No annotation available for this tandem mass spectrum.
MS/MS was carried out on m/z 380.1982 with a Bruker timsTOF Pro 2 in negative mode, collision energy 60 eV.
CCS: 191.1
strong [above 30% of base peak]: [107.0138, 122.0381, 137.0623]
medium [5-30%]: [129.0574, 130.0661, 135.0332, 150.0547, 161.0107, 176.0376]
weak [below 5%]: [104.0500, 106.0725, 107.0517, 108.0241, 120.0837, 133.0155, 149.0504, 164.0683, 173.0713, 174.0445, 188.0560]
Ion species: [M-H]-
Candidate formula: C22H27N3O3
Structure, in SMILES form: CCN(Cc1ccc2[nH]ccc2c1)C(=O)NC(C)c1ccc(OC)c(OC)c1
Common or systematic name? 1-[1-(3,4-dimethoxyphenyl)ethyl]-3-ethyl-3-[(1H-indol-5-yl)methyl]urea
